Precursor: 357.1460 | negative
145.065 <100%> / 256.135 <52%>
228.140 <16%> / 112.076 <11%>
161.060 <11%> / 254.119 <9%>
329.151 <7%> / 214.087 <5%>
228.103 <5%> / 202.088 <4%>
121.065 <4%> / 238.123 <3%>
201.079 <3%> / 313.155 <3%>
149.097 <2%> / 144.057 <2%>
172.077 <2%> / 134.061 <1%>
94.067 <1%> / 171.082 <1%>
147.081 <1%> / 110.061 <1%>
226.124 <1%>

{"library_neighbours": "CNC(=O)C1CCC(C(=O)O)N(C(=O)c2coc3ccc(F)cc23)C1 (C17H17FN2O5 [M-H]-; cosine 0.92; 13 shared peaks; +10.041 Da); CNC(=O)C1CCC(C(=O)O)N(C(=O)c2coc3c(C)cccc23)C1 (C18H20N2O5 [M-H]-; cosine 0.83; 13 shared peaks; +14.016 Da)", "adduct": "[M-H]-", "formula": "C19H22N2O5", "smiles": "CNC(=O)C1CCC(C(=O)O)N(C(=O)c2coc3cc(C)c(C)cc23)C1", "instrument": "Bruker timsTOF Pro 2", "collision_energy": "40 eV", "ccs": "190.7"}
